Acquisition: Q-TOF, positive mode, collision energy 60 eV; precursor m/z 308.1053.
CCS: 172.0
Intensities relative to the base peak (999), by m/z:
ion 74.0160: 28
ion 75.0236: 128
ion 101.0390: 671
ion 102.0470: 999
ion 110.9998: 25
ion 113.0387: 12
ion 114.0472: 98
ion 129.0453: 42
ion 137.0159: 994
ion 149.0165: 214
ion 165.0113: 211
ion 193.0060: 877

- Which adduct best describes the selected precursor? [M+H]+
- What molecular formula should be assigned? C16H18ClNO3
- Identify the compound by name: 1-(5-chloro-3-methyl-1-benzofuran-2-carbonyl)-4-methoxypiperidine
- Best-matching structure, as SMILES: COC1CCN(C(=O)c2oc3ccc(Cl)cc3c2C)CC1
